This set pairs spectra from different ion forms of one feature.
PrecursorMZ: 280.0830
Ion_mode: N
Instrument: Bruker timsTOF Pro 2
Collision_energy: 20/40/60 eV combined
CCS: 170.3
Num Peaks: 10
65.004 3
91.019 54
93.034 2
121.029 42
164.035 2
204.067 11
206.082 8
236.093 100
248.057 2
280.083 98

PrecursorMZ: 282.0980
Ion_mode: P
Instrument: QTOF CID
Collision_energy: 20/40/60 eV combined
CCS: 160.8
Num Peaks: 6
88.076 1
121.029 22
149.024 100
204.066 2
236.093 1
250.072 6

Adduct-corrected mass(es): 281.0903 from 280.0830 as [M-H]-; 281.0907 from 282.0980 as [M+H]+.
- MolecularFormula: C13H15NO6
- Major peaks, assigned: from the [M-H]- precursor, 236.093 C12H14NO4-; 206.082 C11H12NO3-; 204.067 C11H10NO3-; 121.029 C7H5O2-; 91.019 C6H3O-
- SMILES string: O1COc2cc(C(=O)NC(CCOC)C(=O)O)ccc21
